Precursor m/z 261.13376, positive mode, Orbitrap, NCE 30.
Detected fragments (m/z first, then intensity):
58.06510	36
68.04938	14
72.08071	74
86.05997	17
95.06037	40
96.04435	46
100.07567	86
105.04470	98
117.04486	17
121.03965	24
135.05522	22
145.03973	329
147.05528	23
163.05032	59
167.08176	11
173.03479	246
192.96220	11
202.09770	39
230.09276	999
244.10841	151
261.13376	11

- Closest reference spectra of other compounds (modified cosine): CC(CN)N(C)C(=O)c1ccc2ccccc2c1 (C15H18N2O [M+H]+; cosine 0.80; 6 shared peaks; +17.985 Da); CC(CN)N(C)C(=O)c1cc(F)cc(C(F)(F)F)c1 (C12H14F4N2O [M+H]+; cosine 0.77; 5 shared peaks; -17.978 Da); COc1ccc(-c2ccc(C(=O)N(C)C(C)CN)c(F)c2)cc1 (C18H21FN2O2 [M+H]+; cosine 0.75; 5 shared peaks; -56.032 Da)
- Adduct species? [M+H]+
- State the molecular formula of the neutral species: C13H16N4O2
- Give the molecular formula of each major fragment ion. 230.09276 C12H12N3O2+, 173.03479 C9H5N2O2+, 145.03973 C8H5N2O+
- Please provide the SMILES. CNC(C)CNC(=O)c1cc(-c2ccccn2)no1
